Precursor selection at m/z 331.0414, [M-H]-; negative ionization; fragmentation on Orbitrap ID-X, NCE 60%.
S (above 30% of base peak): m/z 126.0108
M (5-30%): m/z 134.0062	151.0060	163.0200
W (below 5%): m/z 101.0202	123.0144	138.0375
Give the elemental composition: C15H13ClN4OS. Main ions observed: 151.0060 C7H4ClN2-, 134.0062 C7H4NS-, 126.0108 C6H5ClN-. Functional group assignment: urea; benzene ring; thiazole; aryl chloride. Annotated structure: Cn1c(=NNC(=O)Nc2ccc(Cl)cc2)sc2ccccc21.
